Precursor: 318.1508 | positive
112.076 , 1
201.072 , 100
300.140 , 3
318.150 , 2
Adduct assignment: [M+H]+
Neutral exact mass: 317.1427
Formula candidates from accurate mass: C18H20FNO3 (+2.5 ppm), C18H23NO2S (-4.5 ppm), C21H19NO2 (+6.1 ppm); 37 CHNOPSFCl formulas within 10 ppm
Which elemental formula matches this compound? C18H20FNO3
Deduce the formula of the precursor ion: C18H21FNO3+
Structure, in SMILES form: CC(O)CCC(=O)NCc1ccc(Oc2ccc(F)cc2)cc1
Which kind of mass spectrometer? Bruker timsTOF Pro 2
Which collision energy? 20 eV
CCS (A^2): 185.7
